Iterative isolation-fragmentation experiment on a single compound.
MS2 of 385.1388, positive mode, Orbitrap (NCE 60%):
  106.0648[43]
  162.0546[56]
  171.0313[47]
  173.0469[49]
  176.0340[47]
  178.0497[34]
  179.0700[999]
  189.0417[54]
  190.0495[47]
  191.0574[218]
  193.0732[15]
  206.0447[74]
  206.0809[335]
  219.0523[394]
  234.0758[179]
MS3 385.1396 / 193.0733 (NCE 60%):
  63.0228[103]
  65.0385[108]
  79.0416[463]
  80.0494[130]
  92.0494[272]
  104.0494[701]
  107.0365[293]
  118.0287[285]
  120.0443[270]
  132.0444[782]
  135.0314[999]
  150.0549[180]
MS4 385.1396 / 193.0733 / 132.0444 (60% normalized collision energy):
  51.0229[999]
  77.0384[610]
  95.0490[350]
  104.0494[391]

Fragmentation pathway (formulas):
C20H21N2O6+, minus C10H10NO3 gives C10H11NO3+, minus C2H5O2 gives C8H6NO+
adduct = [M+H]+
formula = C20H20N2O6
smiles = COc1cc2cc(C(=O)NC(C(=O)O)c3ccccc3)[nH]c2c(OC)c1OC
